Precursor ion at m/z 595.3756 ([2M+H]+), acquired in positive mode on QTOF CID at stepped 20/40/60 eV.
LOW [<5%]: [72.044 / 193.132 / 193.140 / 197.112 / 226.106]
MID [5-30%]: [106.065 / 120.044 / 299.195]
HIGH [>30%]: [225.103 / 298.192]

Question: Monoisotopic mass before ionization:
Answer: 297.1841
Question: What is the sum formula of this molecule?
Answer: C18H23N3O
Question: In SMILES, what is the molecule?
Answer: c1(NCc2cccnc2C)ccc(C(=O)N(CC)CC)cc1
